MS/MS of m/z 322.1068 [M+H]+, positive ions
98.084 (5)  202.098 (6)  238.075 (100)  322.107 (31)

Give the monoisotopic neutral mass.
321.0993
Candidate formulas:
C9H13F2N7O4 (-0.6 ppm), C14H16ClN5O2 (+0.8 ppm), C9H18F3N3O4S (+7.8 ppm); 63 CHNOPSFCl formulas within 10 ppm
Based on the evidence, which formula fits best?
C14H16ClN5O2
How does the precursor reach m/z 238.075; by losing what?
C3H4N2O
Give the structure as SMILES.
Cc1noc(C2CN(C(=O)c3ccncc3Cl)CCN2C)n1
MS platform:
Bruker timsTOF Pro 2
CE:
20 eV
CCS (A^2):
173.4
